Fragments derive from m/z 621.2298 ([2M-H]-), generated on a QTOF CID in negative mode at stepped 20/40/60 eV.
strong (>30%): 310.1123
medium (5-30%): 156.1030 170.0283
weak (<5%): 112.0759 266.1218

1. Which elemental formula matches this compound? C15H21NO4S
2. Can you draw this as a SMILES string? CC1CCC(CCC(=O)NC(CC(=O)O)c2cccs2)O1
